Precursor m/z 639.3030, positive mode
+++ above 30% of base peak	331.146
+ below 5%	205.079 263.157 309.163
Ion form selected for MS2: [2M+Na]+
Which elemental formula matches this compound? C16H24N2O2S
Functional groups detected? carboxylic acid; tertiary amine; pyrrolidine; thiazole
What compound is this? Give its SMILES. CC(C)c1nc(CN2C(C(=O)O)CC3CCCCC32)cs1
Instrument: Bruker timsTOF Pro 2
CE: 60 eV
CCS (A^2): 246.7
